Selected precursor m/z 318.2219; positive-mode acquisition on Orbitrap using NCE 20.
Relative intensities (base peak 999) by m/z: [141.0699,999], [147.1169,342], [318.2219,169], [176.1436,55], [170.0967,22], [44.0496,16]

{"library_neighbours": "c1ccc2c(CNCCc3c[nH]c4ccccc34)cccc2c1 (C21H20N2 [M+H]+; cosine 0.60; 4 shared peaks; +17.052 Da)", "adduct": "[M+H]+", "formula": "C23H27N", "fragments": "176.1436 C12H18N+, 147.1169 C11H15+, 141.0699 C11H9+", "class": "Benzenoids > Naphthalenes", "name": "butenafine", "smiles": "CN(Cc1ccc(C(C)(C)C)cc1)Cc1cccc2ccccc12"}
